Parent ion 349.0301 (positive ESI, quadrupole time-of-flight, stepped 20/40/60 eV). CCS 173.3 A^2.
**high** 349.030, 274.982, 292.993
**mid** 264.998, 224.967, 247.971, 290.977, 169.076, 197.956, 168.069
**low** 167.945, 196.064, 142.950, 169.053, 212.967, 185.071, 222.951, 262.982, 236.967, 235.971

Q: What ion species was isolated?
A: [M+H]+
Q: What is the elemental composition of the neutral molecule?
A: C14H13BrN4O2
Q: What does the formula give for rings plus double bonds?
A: 10
Q: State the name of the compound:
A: 5-bromo-2-[3-(3-methyl-1,2,4-oxadiazol-5-yl)pyrrolidin-1-yl]-1,3-benzoxazole
Q: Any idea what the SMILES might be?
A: Cc1noc(C2CCN(c3nc4cc(Br)ccc4o3)C2)n1
